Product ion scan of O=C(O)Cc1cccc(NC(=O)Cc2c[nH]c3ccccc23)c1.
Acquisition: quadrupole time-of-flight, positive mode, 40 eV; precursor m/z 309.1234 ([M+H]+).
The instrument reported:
peaks = [(93.057, 32, "C6H7N+"), (105.035, 26, "C7H5O+"), (117.058, 50, "C8H7N+"), (118.065, 43, "C8H8N+"), (130.065, 999, "C9H8N+"), (142.065, 26, "C10H8N+"), (152.052, 24), (152.071, 30, "C8H10NO2+"), (170.061, 56), (204.086, 24), (218.097, 42), (220.097, 49), (221.108, 120, "C15H13N2+"), (227.074, 23), (233.107, 23, "C16H13N2+"), (234.115, 36), (235.125, 59, "C16H15N2+"), (245.109, 37, "C17H13N2+"), (247.091, 29, "C16H11N2O+"), (248.094, 33, "C16H12N2O+")]
CCS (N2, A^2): 173.3
